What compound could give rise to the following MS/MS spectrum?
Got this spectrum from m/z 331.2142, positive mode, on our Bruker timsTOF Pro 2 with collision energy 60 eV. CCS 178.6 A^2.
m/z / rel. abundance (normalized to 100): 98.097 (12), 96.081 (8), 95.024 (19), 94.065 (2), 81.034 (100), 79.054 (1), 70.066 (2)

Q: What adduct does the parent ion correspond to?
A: [M+H]+
Q: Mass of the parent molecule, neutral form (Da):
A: 330.2056
Q: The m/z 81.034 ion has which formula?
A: C5H5O+
Q: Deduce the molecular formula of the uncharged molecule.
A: C18H26N4O2
Q: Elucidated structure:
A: c1(C(=O)N(Cc2ccco2)C2CCN(C)CC2)ccnn1C(C)C
